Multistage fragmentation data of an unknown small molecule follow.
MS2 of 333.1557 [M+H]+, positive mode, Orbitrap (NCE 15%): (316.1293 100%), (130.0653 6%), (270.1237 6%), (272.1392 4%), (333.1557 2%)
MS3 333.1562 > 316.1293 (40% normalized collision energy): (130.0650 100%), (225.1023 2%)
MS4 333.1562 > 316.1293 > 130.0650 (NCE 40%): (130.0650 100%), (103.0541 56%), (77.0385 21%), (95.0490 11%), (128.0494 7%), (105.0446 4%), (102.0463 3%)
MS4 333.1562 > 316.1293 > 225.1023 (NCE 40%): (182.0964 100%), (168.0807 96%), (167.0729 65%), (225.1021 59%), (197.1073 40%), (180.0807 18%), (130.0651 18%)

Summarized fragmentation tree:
C16H21N4O4+ -(H3N)-> C16H18N3O4+ -(C7H10N2O4)-> C9H8N+
C16H21N4O4+ -(H3N)-> C16H18N3O4+ -(C2H5NO3)-> C14H13N2O+
{"formula": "C16H20N4O4", "smiles": "NC(=O)NCCCC(NC(=O)Cn1ccc2ccccc21)C(=O)O", "name": "EiM08-11096"}
